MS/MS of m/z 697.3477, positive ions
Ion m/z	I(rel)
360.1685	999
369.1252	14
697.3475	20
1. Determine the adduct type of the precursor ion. [2M+Na]+
2. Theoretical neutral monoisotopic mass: 337.1790
3. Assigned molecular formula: C20H23N3O2
4. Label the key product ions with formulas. 360.1685 C20H23N3NaO2+
5. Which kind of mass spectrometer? Bruker timsTOF Pro 2
6. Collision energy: stepped 20/40/60 eV
7. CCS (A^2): 256.5
